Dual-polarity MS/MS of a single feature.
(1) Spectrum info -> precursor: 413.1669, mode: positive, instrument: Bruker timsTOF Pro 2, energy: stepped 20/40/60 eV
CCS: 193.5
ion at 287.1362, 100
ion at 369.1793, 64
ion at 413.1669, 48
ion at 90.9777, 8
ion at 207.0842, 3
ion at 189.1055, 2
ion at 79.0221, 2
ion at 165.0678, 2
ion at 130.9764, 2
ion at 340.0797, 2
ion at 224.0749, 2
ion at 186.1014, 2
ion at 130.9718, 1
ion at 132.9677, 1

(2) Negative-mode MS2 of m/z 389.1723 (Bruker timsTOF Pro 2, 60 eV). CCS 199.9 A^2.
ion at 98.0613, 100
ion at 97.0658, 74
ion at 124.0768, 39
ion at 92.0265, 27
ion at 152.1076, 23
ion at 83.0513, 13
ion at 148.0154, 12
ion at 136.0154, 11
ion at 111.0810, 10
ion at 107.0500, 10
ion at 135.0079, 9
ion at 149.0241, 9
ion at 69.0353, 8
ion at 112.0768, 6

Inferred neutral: 390.1777 from 413.1669 as [M+Na]+; 390.1796 from 389.1723 as [M-H]-
{"formula": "C20H26N2O6", "fragments": "from the [M-H]- precursor, 152.1076 C9H14NO-; 124.0768 C7H10NO-; 98.0613 C5H8NO-; 97.0658 C6H9O-; 92.0265 C6H4O-", "smiles": "COc1ccc(C(=O)N2CCC(NC(=O)C3(C(=O)O)CCC3)CC2)c(OC)c1"}
